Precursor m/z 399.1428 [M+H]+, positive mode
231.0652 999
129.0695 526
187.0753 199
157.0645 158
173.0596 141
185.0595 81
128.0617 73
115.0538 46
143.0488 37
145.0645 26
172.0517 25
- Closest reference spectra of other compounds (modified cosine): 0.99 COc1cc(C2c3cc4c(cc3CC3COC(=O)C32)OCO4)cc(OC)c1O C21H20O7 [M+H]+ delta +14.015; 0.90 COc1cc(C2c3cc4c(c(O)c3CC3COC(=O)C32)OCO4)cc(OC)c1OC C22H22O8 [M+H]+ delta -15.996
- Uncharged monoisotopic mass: 398.1366
- Possible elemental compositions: C21H25F3S2 (+1.4 ppm), C18H26F4OS2 (-1.5 ppm), C22H22O7 (-2.6 ppm); 79 CHNOPSFCl formulas within 5 ppm
- Based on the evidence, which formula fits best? C22H22O7
- Any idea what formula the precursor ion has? C22H23O7+
- How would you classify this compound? Lignans, neolignans and related compounds / Lignan lactones
- Biosynthetic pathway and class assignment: Shikimates and Phenylpropanoids / Lignans
- Structure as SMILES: COc1cc(C2c3cc4c(cc3CC3COC(=O)C32)OCO4)cc(OC)c1OC
- What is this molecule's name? Deoxypodophyllotoxin
- Occurrence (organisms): Anthriscus sylvestris, Podophyllum peltatum, among others
- Instrument: Orbitrap ID-X
- Energy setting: merged NCE 15/20/30/60
